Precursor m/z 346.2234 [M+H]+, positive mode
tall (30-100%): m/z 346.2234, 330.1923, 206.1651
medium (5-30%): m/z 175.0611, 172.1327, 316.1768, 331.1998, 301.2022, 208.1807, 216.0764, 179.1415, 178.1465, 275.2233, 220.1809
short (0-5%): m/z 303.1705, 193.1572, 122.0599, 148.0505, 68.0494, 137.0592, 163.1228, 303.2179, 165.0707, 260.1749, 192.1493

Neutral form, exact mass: 345.2165. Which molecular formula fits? C18H27N5O2. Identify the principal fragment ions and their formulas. 330.1923 C17H24N5O2+, 316.1768 C16H22N5O2+, 206.1651 C12H20N3+. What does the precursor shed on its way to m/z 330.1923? CH4. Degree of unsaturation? 8. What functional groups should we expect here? imide, urea, piperidine, pyrimidine. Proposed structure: CC(C)c1nc(N2CCCC3(C2)NC(=O)NC3=O)cc(C(C)(C)C)n1. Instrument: Orbitrap ID-X. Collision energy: stepped or merged NCE 20/60.
